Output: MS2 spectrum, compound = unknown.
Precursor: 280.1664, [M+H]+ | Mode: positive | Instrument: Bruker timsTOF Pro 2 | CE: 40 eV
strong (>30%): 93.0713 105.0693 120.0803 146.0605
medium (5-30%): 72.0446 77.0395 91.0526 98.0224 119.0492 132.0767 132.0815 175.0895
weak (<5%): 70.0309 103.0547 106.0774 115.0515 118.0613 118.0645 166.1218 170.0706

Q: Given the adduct [M+H]+, what is the neutral mass? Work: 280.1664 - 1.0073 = 279.1591 Da.
Formula: C14H21N3O3, +3.0 ppm, RDBE 6 (one of 12 candidates at 10 ppm).
Identify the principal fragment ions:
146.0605 C9H8NO+, loss of C5H14N2O2
120.0803 C8H10N+, loss of C6H12N2O3
105.0693 C8H9+, loss of C6H13N3O3
93.0713 C7H9+, loss of C7H13N3O3
72.0446 C3H6NO+, loss of C11H16N2O2
Q: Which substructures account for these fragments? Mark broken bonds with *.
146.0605 *Cc1ccccc1CNC(*)=O
120.0803 *Cc1ccccc1CN*
105.0693 *Cc1ccccc1C*
72.0446 *CCC(N)=O
The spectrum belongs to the C14H21N3O3 compound CCOCc1ccccc1CNC(=O)NCCC(N)=O.
